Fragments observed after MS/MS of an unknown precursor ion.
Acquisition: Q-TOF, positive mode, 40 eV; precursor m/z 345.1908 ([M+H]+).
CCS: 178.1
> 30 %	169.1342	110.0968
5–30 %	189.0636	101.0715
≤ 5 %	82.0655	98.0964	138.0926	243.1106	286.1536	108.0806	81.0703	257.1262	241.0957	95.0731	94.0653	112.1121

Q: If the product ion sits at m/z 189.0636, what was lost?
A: C8H16N2O
Q: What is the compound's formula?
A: C16H23F3N4O
Q: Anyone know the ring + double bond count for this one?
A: 6
Q: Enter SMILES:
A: CNC(=O)CN1CCC(CN(C)c2cc(C(F)(F)F)ccn2)CC1
